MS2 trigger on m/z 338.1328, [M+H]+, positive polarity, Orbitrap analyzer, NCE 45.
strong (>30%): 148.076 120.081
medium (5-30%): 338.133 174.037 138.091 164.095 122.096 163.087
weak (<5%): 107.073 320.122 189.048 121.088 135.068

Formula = C19H19N3OS
Fragments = 174.037 C10H8NS+, 148.076 C9H10NO+, 120.081 C8H10N+
Smiles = C(NC(=O)c1cccc(N(C)C)c1)c1cncc(-c2cccs2)c1
